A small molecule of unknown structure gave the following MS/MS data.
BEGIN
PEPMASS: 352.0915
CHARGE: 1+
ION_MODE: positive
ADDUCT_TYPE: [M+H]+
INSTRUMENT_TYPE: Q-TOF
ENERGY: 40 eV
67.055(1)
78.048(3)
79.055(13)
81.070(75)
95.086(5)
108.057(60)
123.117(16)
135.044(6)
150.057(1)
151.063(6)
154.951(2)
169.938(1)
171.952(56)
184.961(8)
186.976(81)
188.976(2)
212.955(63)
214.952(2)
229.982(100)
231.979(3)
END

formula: C17H22BrNO2
smiles: COc1ccc(Br)c(C(=O)NC(C)C2CC3CCC2C3)c1
